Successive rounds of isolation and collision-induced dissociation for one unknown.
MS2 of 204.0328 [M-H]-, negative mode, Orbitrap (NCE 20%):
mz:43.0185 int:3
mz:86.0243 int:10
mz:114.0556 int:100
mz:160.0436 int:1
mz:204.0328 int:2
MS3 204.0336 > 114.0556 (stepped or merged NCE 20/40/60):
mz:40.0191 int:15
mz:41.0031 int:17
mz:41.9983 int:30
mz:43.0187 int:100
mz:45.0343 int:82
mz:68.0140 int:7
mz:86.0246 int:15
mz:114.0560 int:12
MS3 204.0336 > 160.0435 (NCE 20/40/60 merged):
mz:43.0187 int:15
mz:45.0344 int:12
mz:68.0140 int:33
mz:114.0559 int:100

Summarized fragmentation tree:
C7H10NO4S- -(C2H2O2S)-> C5H8NO2-
C7H10NO4S- -(CO2)-> C6H10NO2S-
formula: C7H11NO4S
smiles: CCOC(=O)N1CSCC1C(=O)O
name: Telmesteine
